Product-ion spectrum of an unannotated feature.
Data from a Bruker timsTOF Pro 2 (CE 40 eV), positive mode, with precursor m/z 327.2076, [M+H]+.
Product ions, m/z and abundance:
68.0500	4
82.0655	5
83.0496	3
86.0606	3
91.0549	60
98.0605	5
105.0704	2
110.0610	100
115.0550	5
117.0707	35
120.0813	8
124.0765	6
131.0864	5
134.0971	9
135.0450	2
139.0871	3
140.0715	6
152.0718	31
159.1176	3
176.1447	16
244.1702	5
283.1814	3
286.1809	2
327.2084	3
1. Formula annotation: C20H26N2O2
2. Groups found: amide, benzene ring
3. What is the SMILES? Cc1noc(C)c1CCC(=O)N1CC(c2ccccc2)(C(C)C)C1
